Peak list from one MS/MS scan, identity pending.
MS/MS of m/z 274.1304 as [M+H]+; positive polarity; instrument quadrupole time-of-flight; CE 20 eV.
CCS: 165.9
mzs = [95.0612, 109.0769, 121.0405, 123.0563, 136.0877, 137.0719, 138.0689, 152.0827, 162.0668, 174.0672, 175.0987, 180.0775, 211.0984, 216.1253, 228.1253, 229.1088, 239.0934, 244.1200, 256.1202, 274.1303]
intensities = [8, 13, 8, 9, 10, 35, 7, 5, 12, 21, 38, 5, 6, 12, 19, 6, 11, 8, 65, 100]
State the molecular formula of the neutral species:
C13H15N5O2
Structural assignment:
Cc1nnccc1C(=O)NC1CCOC1c1ccn[nH]1
